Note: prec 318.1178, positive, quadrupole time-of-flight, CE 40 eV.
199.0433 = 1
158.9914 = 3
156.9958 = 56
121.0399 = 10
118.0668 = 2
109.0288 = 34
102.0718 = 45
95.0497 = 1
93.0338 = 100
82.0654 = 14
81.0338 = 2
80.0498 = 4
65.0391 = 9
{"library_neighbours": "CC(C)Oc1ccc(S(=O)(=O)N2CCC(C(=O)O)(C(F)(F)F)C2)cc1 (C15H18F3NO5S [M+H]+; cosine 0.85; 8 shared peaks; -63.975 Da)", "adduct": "[M+H]+", "neutral_mass": "317.1097", "candidate_formulas": "C13H19NO8 (-1.7 ppm), C9H24ClN5OS2 (-1.8 ppm), C14H20FNO4S (+2.6 ppm), C14H15N5O4 (-5.9 ppm), C11H16FN5O5 (-9.5 ppm); 46 CHNOPSFCl formulas within 10 ppm", "formula": "C14H20FNO4S", "smiles": "CC(C)Oc1ccc(S(=O)(=O)N2CC(F)CC2CO)cc1"}
